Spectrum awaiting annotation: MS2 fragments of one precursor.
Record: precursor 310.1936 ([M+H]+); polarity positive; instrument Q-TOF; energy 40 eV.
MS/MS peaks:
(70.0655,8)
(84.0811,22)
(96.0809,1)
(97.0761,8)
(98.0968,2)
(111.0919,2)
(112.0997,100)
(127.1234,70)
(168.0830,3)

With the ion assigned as [M+H]+, the free molecule has mass 310.1936 - 1.0073 = 309.1863.
formula_candidates=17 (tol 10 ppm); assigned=C16H24FN3O2; error=+3.5 ppm; rdbe=6
Annotated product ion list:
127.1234 C7H15N2+, loss of C9H10FNO2
112.0997 C6H12N2+, loss of C10H13FNO2
97.0761 C5H9N2+, loss of C11H16FNO2
84.0811 C5H10N+, loss of C11H15FN2O2
70.0655 C4H8N+, loss of C12H17FN2O2
Proposed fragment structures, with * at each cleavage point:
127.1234 *CN1CCN(C)CC1C
112.0997 *N1CCN(C)CC1C
84.0811 *CN(C)CC(*)C
Taken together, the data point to 2-(2,4-dimethylpiperazin-1-yl)-N-[2-(3-fluorophenoxy)ethyl]acetamide (C16H24FN3O2; CC1CN(C)CCN1CC(=O)NCCOc1cccc(F)c1).
Stereoisomers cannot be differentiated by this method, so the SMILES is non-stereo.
